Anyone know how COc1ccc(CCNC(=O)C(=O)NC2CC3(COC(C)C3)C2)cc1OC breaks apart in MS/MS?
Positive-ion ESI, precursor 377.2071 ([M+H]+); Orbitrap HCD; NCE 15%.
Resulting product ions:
{"msms": [[43.018, 4, "C2H3O+"], [55.054, 3, "C4H7+"], [67.054, 13, "C5H7+"], [79.054, 12, "C6H7+"], [81.070, 88, "C6H9+"], [95.085, 3, "C7H11+"], [97.101, 3, "C7H13+"], [107.085, 97, "C8H11+"], [124.112, 6, "C8H14N+"], [125.096, 45, "C8H13O+"], [164.083, 9, "C10H12O2+"], [165.091, 100, "C10H13O2+"], [235.108, 16, "C12H15N2O3+"], [245.154, 3], [253.119, 22, "C12H17N2O4+"], [265.119, 3, "C13H17N2O4+"], [333.182, 7, "C18H25N2O4+"], [359.198, 7, "C20H27N2O4+"], [377.209, 25, "C20H29N2O5+"]]}
